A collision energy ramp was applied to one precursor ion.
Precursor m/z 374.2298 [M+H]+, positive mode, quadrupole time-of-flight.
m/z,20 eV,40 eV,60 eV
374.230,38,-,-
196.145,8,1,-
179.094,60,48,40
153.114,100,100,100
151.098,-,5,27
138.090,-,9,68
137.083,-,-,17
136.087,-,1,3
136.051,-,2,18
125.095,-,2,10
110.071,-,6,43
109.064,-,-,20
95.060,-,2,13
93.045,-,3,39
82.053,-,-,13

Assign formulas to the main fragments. 179.094 C8H11N4O+, 153.114 C7H13N4+, 151.098 C7H11N4+, 138.090 C8H12NO+, 137.083 C6H9N4+, 136.051 C6H6N3O+, 110.071 C5H8N3+, 95.060 C5H7N2+. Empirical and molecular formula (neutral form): C18H27N7O2. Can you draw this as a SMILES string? c1c(C2OCCC2NC(=O)Nc2cc(C)nnc2N(C)C)cnn1C(C)C.
